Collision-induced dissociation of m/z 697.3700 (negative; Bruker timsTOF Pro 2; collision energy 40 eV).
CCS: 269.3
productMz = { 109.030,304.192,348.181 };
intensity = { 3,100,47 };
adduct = [2M-H]-
neutral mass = 349.1889
formula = C19H27NO5
fragments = 348.181 C19H26NO5-; 304.192 C18H26NO3-
rdbe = 7
smiles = c1c(C(=O)N2CCC(OC3CCC(C)CC3)CC2)oc(C(=O)O)c1C
